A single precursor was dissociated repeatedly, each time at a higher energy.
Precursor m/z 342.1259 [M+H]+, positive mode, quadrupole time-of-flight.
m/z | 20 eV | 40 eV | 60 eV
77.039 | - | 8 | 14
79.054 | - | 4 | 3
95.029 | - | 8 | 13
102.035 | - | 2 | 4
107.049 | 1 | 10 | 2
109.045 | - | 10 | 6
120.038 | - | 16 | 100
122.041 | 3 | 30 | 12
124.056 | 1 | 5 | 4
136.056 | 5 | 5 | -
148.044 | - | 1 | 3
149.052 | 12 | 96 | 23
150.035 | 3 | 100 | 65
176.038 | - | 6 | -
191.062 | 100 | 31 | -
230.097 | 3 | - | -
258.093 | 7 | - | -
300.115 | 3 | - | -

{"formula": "C18H16FN3O3", "smiles": "c1(F)ccccc1C(NC(=O)COc1ccccc1)c1noc(C)n1", "name": "N-[(2-fluorophenyl)(5-methyl-1,2,4-oxadiazol-3-yl)methyl]-2-phenoxyacetamide"}
